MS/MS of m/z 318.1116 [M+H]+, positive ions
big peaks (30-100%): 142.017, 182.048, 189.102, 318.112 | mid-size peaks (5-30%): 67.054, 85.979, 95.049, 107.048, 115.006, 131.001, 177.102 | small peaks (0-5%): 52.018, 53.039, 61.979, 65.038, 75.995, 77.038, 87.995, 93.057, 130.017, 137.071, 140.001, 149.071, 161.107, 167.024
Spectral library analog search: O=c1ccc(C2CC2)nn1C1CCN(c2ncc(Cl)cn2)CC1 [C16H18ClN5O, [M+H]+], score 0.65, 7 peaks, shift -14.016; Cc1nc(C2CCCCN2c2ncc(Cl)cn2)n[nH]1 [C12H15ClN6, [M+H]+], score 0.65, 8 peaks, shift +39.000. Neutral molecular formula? C15H16ClN5O. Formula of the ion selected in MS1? C15H17ClN5O+. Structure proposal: O=c1ccc(C2CC2)nn1CC1CN(c2ncc(Cl)cn2)C1. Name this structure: 2-{[1-(5-chloropyrimidin-2-yl)azetidin-3-yl]methyl}-6-cyclopropyl-2,3-dihydropyridazin-3-one. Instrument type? Orbitrap ID-X, MSn scans merged into one pseudo-MS2. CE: NCE 20/40/45/60 merged.
